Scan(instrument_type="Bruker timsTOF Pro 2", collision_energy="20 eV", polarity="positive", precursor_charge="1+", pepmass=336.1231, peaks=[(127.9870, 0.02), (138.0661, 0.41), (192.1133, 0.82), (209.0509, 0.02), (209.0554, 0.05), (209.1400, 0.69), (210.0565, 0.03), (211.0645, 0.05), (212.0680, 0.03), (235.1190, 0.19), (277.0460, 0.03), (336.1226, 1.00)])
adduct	[M+H]+
neutral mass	335.1149
precursor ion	C15H19ClN5O2+
fragments	235.1190 C11H15N4O2+, 211.0645 C10H12ClN2O+, 209.1400 C10H17N4O+, 192.1133 C10H14N3O+, 138.0661 C6H8N3O+
formula	C15H18ClN5O2
rdbe	9
groups	amide; aniline nitrogen; piperidine; aryl chloride
smiles	[nH]1cc(Cl)cc1C(=O)NC1CCN(c2nccn(C)c2=O)CC1
